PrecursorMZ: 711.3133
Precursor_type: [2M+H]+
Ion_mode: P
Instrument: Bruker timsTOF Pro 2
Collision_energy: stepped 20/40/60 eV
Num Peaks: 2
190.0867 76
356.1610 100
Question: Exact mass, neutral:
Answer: 355.1532
Question: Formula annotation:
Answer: C19H21N3O4
Question: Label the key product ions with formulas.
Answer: 356.1610 C19H22N3O4+; 190.0867 C11H12NO2+
Question: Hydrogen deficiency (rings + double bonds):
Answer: 11
Question: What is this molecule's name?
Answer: N-[1-(3-methoxyphenyl)-5-oxopyrrolidin-3-yl]-4,5,6,7-tetrahydro-1,2-benzoxazole-3-carboxamide
Question: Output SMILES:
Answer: COc1cccc(N2CC(NC(=O)c3noc4c3CCCC4)CC2=O)c1
